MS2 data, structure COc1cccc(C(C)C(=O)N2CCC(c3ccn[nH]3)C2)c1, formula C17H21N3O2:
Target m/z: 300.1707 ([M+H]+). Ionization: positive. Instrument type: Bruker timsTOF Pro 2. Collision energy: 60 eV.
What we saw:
above 30% of base peak:
105.0704, 103.0549, 77.0396, 109.0766, 79.0552, 135.0813, 81.0456, 91.0548, 120.0576
5-30%:
121.0767, 138.1033, 119.0497
below 5%:
94.0657, 95.0609, 107.0610, 102.0468
